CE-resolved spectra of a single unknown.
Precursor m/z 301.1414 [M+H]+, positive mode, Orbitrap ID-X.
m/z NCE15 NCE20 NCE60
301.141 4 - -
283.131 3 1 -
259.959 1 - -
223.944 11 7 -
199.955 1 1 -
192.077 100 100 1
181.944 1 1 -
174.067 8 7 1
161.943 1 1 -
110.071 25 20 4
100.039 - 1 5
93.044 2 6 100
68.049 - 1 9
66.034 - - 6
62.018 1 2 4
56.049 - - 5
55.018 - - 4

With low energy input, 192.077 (C9H10N3O2+) is the prominent product ion; with high energy input, 93.044 (C5H5N2+) is.
MS2 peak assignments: 192.077 C9H10N3O2+, 110.071 C5H8N3+, 93.044 C5H5N2+. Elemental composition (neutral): C14H16N6O2. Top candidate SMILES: O=C(CCC(=O)NN=Cc1ccc[nH]1)NN=Cc1ccc[nH]1.
